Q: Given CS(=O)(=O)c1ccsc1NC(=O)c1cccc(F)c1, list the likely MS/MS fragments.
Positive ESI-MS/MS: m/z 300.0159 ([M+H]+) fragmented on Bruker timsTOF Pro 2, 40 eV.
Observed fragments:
74.0165(11) 95.0302(57) 123.0245(100)
Ion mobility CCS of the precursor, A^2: 162.4
